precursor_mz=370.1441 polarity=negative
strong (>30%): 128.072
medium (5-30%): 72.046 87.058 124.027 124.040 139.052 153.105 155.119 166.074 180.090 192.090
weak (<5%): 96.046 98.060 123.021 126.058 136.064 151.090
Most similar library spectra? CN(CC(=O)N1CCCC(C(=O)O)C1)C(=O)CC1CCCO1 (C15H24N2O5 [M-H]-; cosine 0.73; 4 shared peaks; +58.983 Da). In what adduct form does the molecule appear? [M-H]-. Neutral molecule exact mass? 371.1515. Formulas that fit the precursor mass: C16H25N3O5S (-0.3 ppm), C15H27ClFNO6 (+0.8 ppm), C24H21NO3 (-2.1 ppm), C17H27ClN3O2P (-4.2 ppm); 75 CHNOPSFCl formulas within 10 ppm. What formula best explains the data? C16H25N3O5S. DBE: 6. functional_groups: carboxylic acid, amide, thioether, piperidine. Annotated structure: CCC(=O)N1CSCC1C(=O)N(C)CC(=O)N1CCCC(C(=O)O)C1. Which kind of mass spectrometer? Bruker timsTOF Pro 2. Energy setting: 60 eV. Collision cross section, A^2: 183.1.
